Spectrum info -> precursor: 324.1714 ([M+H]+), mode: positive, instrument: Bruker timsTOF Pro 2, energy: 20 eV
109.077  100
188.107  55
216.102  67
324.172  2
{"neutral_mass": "323.1634", "formula": "C19H21N3O2", "smiles": "Cc1cnccc1NC(=O)C(c1ccccc1)N1CCCCC1=O"}
